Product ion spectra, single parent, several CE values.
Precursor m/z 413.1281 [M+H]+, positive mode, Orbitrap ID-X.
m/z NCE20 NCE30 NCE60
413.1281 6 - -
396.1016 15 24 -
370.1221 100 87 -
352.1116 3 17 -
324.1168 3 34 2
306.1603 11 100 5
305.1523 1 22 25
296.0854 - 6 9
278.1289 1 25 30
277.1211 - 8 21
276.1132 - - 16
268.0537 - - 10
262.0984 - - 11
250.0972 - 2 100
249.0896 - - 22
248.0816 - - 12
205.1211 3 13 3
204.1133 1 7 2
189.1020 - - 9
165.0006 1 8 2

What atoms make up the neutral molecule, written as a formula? C20H20N4O4S. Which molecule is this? 3-[(1,3-DIETHYL-2-OXO-2,3-DIHYDRO-1H-1,3-BENZIMIDAZOL-5-YL)AMINO]-1,1-DIOXO-1H-1-BENZOTHIOPHENE-2-CARBOXAMIDE. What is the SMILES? CCn1c(=O)n(CC)c2cc(NC3=C(C(N)=O)S(=O)(=O)c4ccccc43)ccc21.
